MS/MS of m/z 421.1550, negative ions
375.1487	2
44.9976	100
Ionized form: [M+HCOO]-
Formula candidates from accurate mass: C18H24N4O3S (-0.3 ppm), C17H32Cl2F2S (-0.5 ppm), C12H30Cl2N6OS (-2.9 ppm); 49 CHNOPSFCl formulas within 5 ppm
Composition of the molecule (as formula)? C18H24N4O3S
Top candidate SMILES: Cn1cnc(S(=O)(=O)N2CCC(C(=O)NCCc3ccccc3)CC2)c1
Instrument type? Orbitrap ID-X
Collision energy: 20% (normalized)
